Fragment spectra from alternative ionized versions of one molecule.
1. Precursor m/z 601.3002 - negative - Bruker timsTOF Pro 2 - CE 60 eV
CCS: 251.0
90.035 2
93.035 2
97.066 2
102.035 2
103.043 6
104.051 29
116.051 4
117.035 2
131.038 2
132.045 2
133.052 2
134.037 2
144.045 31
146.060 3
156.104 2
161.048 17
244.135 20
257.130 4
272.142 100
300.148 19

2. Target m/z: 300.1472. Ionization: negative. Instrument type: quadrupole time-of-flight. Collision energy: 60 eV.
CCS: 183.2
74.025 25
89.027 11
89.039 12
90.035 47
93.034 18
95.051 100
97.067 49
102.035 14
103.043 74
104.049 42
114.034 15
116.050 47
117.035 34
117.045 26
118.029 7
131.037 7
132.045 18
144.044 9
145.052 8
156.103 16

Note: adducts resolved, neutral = 301.1537 from 601.3002 as [2M-H]-, 301.1545 from 300.1472 as [M-H]-.
{"formula": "C15H19N5O2", "fragments": "from the [2M-H]- precursor, 300.148 C15H18N5O2-, 144.045 C9H6NO-, 116.051 C8H6N-, 104.051 C7H6N-, 103.043 C7H5N-", "smiles": "O=C(COC1CCCCC1)Nc1cccc(-c2nnn[nH]2)c1"}
